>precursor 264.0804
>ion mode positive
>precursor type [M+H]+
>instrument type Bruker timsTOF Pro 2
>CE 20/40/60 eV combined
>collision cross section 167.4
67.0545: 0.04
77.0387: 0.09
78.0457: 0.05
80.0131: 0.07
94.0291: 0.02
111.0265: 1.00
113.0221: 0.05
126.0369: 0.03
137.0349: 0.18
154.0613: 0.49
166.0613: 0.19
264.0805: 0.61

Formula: C12H13N3O2S
Fragments: 166.0613 C7H8N3O2+, 154.0613 C6H8N3O2+, 137.0349 C6H5N2O2+, 126.0369 C6H8NS+, 111.0265 C6H7S+, 80.0131 C4H2NO+
Smiles: c1cc(C(=O)NCc2sccc2C)nn(C)c1=O
